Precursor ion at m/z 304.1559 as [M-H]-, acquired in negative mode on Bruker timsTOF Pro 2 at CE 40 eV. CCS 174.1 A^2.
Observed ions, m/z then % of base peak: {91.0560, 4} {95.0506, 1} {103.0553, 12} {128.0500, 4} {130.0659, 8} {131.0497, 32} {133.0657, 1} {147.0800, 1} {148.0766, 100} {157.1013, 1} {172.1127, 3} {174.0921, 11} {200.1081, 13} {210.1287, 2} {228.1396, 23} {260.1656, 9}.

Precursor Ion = C17H22NO4-
Formula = C17H23NO4
Rdbe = 7
Groups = carboxylic acid; amide; methoxy; benzene ring
Smiles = COC1CCCCC1NC(=O)CCc1ccccc1C(=O)O
